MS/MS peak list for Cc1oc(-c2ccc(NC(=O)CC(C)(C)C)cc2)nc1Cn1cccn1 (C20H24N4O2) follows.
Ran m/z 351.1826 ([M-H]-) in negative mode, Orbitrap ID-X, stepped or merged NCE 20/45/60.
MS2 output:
major (over 30%): 67.0294 351.1807
moderate (5 to 30%): 116.0496 117.0448 185.0705 214.1221 215.1173 253.1075 283.1431
